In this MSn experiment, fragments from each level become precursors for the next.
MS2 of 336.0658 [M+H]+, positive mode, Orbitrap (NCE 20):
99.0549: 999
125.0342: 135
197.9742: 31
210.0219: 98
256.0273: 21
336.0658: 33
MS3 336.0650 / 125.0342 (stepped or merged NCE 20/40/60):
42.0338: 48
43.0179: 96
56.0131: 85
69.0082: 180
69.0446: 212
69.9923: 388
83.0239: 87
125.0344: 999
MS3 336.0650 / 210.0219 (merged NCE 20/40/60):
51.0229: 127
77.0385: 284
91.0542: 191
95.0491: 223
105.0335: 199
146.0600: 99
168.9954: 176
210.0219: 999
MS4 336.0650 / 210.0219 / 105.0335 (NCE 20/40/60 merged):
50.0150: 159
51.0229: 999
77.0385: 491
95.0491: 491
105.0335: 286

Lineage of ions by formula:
C14H14N3O5S+, minus C9H9NO3S gives C5H5N2O2+
C14H14N3O5S+, minus C5H6N2O2 gives C9H8NO3S+
{"formula": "C14H13N3O5S", "smiles": "Cc1cc(NC(=O)C2=C(O)c3ccccc3S(=O)(=O)N2C)no1", "name": "isoxicam"}
